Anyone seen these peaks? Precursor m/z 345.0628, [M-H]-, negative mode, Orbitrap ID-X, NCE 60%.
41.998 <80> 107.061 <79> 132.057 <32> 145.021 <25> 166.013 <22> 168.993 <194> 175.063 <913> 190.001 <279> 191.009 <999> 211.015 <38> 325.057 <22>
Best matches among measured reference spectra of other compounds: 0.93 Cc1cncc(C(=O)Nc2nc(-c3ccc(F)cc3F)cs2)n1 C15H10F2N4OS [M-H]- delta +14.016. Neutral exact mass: 346.0700. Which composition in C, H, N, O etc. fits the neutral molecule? C16H12F2N4OS. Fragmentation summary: 211.015 C9H5F2N2S-, 191.009 C9H4FN2S-, 190.001 C9H3FN2S-, 107.061 C6H7N2-, 41.998 CNO-. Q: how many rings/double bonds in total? 12. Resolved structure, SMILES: Cc1ncnc(C(=O)Nc2nc(-c3ccc(F)cc3F)cs2)c1C.
